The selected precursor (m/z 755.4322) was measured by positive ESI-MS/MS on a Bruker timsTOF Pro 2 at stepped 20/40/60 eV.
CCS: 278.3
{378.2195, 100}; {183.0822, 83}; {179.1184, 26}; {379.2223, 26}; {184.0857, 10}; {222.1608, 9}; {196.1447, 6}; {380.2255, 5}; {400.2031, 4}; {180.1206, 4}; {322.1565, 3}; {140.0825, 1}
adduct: [2M+H]+
formula: C20H28FN3O3
smiles: c1(OC)cc(F)c(C(C)NC(=O)c2cnn(CC(C)C)c2CC)cc1OC
